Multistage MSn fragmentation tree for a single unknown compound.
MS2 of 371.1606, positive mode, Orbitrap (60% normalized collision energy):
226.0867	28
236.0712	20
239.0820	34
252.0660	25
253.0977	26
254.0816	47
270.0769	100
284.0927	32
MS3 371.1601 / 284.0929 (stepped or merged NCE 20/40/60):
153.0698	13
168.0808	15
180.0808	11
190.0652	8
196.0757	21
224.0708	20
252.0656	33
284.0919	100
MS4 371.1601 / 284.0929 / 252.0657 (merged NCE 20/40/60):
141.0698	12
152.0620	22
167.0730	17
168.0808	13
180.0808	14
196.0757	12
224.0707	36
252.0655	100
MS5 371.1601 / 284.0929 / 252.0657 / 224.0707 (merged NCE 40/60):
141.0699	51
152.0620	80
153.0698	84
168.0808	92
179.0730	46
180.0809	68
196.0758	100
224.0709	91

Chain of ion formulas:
C20H23N2O5+, minus C4H9NO gives C16H14NO4+, minus CH4O gives C15H10NO3+, minus CO gives C14H10NO2+
Q: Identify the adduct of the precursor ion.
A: [M+H]+
Q: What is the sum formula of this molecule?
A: C20H22N2O5
Q: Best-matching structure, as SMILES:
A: O=C(OCC(C)C)c1c(C)nc(C)c(C(=O)OC)c1-c1ccccc1N=O
Q: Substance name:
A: Dehydronitrosonisoldipine
